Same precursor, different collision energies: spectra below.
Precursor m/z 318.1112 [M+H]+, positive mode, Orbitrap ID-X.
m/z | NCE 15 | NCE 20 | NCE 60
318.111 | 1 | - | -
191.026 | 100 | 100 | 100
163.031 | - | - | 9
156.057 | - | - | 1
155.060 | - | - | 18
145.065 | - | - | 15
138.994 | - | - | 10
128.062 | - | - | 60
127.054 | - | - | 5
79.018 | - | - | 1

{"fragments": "191.026 C11H8ClO+; 145.065 C10H9O+; 128.062 C10H8+", "formula": "C15H16ClN5O", "smiles": "CCCn1nnnc1NCc1ccc(-c2ccccc2Cl)o1"}
